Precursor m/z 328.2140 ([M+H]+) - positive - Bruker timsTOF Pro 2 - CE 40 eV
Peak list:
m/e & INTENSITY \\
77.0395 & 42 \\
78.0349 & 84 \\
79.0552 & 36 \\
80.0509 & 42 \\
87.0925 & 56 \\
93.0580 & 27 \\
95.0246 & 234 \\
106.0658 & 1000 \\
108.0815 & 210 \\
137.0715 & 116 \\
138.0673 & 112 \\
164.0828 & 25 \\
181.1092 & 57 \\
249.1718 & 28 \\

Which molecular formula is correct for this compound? C18H25N5O. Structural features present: amide; tertiary amine; pyridine; piperazine; pyrazole. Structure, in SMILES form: CC(c1cccnc1)N1CCN(C(=O)c2ccnn2C(C)C)CC1.
